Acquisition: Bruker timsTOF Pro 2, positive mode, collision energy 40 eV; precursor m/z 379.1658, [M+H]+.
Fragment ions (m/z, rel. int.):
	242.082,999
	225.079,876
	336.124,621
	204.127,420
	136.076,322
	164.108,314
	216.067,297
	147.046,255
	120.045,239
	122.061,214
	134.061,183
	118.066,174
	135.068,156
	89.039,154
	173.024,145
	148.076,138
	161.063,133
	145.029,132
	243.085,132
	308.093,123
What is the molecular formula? C22H22N2O4
What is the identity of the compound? 2-[4-(2-ethoxyphenyl)piperazine-1-carbonyl]-4H-chromen-4-one
Report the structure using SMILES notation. CCOc1ccccc1N1CCN(C(=O)c2cc(=O)c3ccccc3o2)CC1
